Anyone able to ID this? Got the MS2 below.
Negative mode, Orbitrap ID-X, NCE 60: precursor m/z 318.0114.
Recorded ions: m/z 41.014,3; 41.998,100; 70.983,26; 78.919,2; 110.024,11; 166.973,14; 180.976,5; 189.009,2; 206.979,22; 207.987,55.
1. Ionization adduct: [M-H]-
2. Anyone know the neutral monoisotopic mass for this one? 319.0182
3. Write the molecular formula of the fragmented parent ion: C14H9ClN3O2S-
4. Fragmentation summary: 206.979 C9H4ClN2S-; 110.024 C5H4NO2-; 41.998 CNO-; 41.014 CHN2-
5. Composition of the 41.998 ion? CNO-
6. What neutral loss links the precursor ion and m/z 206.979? C5H5NO2
7. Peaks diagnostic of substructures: 41.998 = cyanate
8. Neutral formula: C14H10ClN3O2S
9. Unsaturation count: 11
10. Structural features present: amide; aniline nitrogen; benzene ring; furan; thiazole; aryl chloride
11. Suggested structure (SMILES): O=C(NNc1nc(-c2ccc(Cl)cc2)cs1)c1ccco1
